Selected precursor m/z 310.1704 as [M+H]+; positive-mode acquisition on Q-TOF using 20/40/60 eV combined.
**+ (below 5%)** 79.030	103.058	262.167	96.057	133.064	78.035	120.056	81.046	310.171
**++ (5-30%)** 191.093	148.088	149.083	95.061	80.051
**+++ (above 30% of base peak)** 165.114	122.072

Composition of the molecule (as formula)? C14H23N5OS
Canonical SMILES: CCC(CSC)NC(=O)N1CCN(c2ncccn2)CC1
